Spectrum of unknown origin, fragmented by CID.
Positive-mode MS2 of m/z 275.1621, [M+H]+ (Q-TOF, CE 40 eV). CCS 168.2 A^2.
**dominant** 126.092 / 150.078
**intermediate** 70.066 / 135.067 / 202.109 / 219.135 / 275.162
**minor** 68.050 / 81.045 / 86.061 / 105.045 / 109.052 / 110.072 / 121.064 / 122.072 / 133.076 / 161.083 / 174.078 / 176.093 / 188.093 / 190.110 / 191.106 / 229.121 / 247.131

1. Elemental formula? C13H18N6O
2. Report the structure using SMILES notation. CCC(=O)N1CCC(Nc2ccc3nnc(C)n3n2)C1
